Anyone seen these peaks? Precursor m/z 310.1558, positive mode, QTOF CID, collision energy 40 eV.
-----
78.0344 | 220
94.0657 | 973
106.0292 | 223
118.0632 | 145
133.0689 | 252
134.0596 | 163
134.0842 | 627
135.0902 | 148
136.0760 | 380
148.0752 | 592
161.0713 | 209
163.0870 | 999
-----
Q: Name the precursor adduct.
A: [M+H]+
Q: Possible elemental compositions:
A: C13H22F3N3S (-0.4 ppm), C18H19N3O2 (+2.6 ppm), C15H23ClF3N (+4.6 ppm), C13H19F4N3O (+6.8 ppm); 26 CHNOPSFCl formulas within 10 ppm
Q: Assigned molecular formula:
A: C18H19N3O2
Q: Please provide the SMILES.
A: c1cc(C(=O)N2Cc3cccc(OC)c3C2)cnc1NC1CC1
Q: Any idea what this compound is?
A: N-cyclopropyl-5-(4-methoxy-2,3-dihydro-1H-isoindole-2-carbonyl)pyridin-2-amine
